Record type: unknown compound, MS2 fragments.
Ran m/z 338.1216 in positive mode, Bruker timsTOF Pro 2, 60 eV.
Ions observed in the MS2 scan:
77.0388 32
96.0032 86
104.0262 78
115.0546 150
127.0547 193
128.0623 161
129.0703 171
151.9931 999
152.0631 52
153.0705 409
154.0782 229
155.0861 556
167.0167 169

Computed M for [M+H]+: 338.1216 - 1.0073 = 337.1143
61 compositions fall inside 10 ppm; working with C20H19NO2S (+2.0 ppm; RDBE 12).
Going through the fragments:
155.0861 C12H11+, loss of C8H9NO2S
154.0782 C12H10+, loss of C8H10NO2S
153.0705 C12H9+, loss of C8H11NO2S
151.9931 C7H4O2S+, loss of C13H16N
127.0547 C10H7+, loss of C10H13NO2S
The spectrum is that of 2-methanesulfinyl-N-[1-(naphthalen-2-yl)ethyl]benzamide, C20H19NO2S, SMILES CC(NC(=O)c1ccccc1S(C)=O)c1ccc2ccccc2c1.
